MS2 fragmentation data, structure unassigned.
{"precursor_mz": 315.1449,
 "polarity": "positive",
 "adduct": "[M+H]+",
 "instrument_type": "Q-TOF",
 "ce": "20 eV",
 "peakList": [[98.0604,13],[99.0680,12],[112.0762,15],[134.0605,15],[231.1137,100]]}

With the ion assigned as [M+H]+, the free molecule has mass 315.1449 - 1.0073 = 314.1376.
Formula: C16H18N4O3, -0.8 ppm, RDBE 10 (one of 40 candidates at 10 ppm).
Fragments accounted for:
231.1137 C13H15N2O2+, loss of C3H4N2O
134.0605 C8H8NO+, loss of C8H11N3O2
112.0762 C6H10NO+, loss of C10H9N3O2
98.0604 C5H8NO+, loss of C11H11N3O2
Fragment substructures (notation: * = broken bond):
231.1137 *C1C(C)OCCN1Cc1nc2ccccc2o1
134.0605 *Cc1nc2ccccc2o1
112.0762 *CN1CCOC(C)C1*
98.0604 *C1C(C)OCCN1*
In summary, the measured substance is Cc1noc(C2C(C)OCCN2Cc2nc3ccccc3o2)n1, of composition C16H18N4O3.
Note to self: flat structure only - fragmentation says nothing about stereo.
